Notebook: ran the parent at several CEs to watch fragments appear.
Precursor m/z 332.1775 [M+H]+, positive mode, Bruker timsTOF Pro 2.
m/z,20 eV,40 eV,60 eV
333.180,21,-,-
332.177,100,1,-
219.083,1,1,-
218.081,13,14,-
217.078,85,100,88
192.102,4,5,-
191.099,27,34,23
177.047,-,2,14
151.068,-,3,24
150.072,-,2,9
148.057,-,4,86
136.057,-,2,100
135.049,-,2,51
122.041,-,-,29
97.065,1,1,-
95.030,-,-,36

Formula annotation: C18H22FN3O2
Structure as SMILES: Cc1nn(-c2ccc(F)cc2)c(C)c1C(=O)NCC1CCCOC1
Q: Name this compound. 1-(4-fluorophenyl)-3,5-dimethyl-N-[(oxan-3-yl)methyl]-1H-pyrazole-4-carboxamide
